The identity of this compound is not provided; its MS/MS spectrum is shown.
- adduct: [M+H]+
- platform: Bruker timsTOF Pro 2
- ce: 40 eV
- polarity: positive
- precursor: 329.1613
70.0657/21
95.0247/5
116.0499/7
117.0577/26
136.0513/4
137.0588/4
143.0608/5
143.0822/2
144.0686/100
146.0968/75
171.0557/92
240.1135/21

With [M+H]+ as the ion type, we get M = 329.1613 - 1.0073 = 328.1540.
Filtering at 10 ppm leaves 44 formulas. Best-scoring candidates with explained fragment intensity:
C17H20N4O3 +1.5 ppm, 99%
C11H21N8O2P +4.6 ppm, 69%
C10H17FN10O2 +6.2 ppm, 73%
The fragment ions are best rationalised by C17H20N4O3 (delta +1.5 ppm, RDBE 10).
Going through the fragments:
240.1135 C14H14N3O+, loss of C3H7NO2
171.0557 C10H7N2O+, loss of C7H14N2O2
144.0686 C9H8N2+, loss of C8H13N2O3
95.0247 C4H3N2O+, loss of C13H18N2O2
70.0657 C4H8N+, loss of C13H13N3O3; pyrrolinium (proline/pyrrolidine immonium)
It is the C17H20N4O3 compound drawn as c1ccccc1-n1cncc1C(=O)N1CCCC1C(=O)N(C)OC.
